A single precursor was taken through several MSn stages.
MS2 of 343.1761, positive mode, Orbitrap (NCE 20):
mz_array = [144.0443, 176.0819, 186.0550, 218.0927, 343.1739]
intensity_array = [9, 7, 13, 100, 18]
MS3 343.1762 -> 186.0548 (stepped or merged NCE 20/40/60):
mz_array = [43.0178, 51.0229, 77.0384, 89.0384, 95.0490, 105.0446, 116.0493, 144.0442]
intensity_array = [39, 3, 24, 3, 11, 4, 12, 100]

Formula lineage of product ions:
C18H23N4O3+ -(C7H15N3O)-> C11H8NO2+
ADDUCT	[M+H]+
FORMULA	C18H22N4O3
SMILES	Cc1onc(-c2ccccc2)c1C(=O)NNC(=O)NC1CCCCC1
